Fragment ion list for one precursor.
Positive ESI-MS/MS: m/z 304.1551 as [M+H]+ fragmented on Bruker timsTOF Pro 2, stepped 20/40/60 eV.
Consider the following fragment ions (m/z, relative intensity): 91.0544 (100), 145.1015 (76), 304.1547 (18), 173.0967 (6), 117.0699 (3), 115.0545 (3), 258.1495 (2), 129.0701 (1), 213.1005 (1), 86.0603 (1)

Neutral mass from [M+H]+: 304.1551 - 1.0073 = 303.1478 Da.
Of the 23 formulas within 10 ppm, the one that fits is C17H21NO4 (+2.5 ppm, RDBE 8).
Fragment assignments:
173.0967 C12H13O+, loss of C5H9NO3
145.1015 C11H13+, loss of C6H9NO4
91.0544 C7H7+, loss of C10H15NO4; benzyl/tropylium
Record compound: 4-(1-benzylcyclobutanecarbonyl)morpholine-2-carboxylic acid [C17H21NO4] O=C(O)C1CN(C(=O)C2(Cc3ccccc3)CCC2)CCO1
